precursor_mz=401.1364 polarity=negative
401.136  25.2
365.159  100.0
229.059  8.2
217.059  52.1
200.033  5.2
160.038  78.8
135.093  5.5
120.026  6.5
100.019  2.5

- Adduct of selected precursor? [M+Cl]-
- What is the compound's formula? C18H21F3N4O
- What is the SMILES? Cn1nccc1C1CCCN(CC(=O)Nc2cccc(C(F)(F)F)c2)C1
- Instrument: Orbitrap ID-X, MSn scans merged into one pseudo-MS2
- Collision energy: NCE 15/20/40/60 merged
